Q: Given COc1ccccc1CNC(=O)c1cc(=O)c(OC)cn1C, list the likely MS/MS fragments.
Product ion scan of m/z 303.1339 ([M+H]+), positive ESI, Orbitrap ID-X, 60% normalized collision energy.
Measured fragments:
mz = 91.0539 | i = 100.0 | label = C7H7+
mz = 93.0696 | i = 28.1 | label = C7H9+
mz = 109.0645 | i = 23.9 | label = C7H9O+
mz = 119.0601 | i = 14.0 | label = C7H7N2+
mz = 121.0645 | i = 48.0 | label = C8H9O+
mz = 122.0598 | i = 7.8 | label = C7H8NO+
mz = 124.0390 | i = 12.2 | label = C6H6NO2+
mz = 125.0468 | i = 52.7 | label = C6H7NO2+
mz = 139.0625 | i = 67.5 | label = C7H9NO2+
mz = 140.0704 | i = 23.8 | label = C7H10NO2+
mz = 151.0500 | i = 5.7 | label = C7H7N2O2+
mz = 195.0765 | i = 10.2 | label = C9H11N2O3+
